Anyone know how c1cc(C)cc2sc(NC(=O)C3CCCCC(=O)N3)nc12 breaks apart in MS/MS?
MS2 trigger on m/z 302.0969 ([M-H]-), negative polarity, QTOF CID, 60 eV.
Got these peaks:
strong (>30%): 136.023 [C7H6NS-] 162.025 [C8H6N2S-] 163.033 [C8H7N2S-]
medium (5-30%): 138.039 148.010 [C7H4N2S-] 148.021 [C8H6NS-] 161.016 [C8H5N2S-]
weak (<5%): 92.049 [C6H6N-] 117.045 138.037 161.023 164.031
